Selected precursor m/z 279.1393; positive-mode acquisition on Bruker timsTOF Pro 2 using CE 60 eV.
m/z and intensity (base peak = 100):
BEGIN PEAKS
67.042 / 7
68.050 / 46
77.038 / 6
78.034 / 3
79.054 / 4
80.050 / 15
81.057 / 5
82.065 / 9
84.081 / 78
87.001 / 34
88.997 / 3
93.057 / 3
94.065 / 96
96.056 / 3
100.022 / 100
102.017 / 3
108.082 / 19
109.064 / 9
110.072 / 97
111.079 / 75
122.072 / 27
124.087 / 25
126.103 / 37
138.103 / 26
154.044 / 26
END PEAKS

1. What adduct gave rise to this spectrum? [M+H]+
2. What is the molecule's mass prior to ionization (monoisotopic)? 278.1314
3. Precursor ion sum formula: C12H19N6S+
4. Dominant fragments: 126.103 C6H12N3+; 122.072 C6H8N3+; 111.079 C5H9N3+; 110.072 C5H8N3+; 87.001 C2H3N2S+
5. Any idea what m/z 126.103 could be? C6H12N3+
6. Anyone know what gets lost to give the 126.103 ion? C6H7N3S
7. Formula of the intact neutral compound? C12H18N6S
8. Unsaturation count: 7
9. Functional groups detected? aniline nitrogen
10. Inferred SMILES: CC(C)c1nnc(CNc2nc(C3CC3)ns2)n1C
